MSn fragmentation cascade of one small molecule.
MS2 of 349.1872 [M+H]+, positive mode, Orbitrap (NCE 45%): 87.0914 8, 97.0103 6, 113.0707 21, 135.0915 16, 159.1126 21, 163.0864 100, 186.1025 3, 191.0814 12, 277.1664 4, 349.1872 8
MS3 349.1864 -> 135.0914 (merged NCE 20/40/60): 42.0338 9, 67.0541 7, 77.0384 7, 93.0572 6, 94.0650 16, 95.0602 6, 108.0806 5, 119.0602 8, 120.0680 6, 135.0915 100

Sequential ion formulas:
C17H25N4O4+ -(C9H14N2O4)-> C8H11N2+
Question: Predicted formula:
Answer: C17H24N4O4
Question: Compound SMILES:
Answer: CCOC(=O)N1CCN(C(=O)C2CCc3nn(C)c(=O)cc3C2)CC1
